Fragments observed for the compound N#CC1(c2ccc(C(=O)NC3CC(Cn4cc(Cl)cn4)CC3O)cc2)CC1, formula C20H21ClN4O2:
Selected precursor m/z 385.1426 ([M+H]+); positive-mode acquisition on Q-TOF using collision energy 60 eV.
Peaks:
[170.062, 35]
[142.066, 27]
[141.058, 23]
[140.050, 12]
[117.071, 3]
[116.052, 21]
[115.055, 100]
[103.007, 10]
[89.040, 5]
[79.055, 23]
[77.040, 27]
Collision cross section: 202.6
